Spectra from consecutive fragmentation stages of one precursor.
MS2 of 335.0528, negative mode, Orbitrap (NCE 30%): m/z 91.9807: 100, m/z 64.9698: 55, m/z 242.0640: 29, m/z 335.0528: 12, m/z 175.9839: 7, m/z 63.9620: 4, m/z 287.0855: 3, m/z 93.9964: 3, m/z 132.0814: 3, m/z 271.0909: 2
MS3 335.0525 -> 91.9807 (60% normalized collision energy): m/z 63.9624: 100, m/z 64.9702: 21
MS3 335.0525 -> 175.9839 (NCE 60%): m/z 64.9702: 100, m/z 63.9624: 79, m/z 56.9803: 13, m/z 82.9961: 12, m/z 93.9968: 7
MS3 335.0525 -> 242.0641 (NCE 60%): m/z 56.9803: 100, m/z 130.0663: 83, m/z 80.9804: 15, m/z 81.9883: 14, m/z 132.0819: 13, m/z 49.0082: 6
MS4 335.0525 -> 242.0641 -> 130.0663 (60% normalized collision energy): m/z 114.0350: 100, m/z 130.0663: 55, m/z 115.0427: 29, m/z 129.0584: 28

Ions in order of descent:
C15H15N2O3S2- -(C14H13NOS)-> CH2NO2S-
C15H15N2O3S2- -(C10H9NO)-> C5H6NO2S2-
C15H15N2O3S2- -(CH3NO2S)-> C14H12NOS- -(C5H4OS)-> C9H8N-
Q: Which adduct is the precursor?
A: [M-H]-
Q: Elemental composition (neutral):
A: C15H16N2O3S2
Q: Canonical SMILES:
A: CNS(=O)(=O)c1csc(C(=O)N2CCc3cccc(C)c32)c1
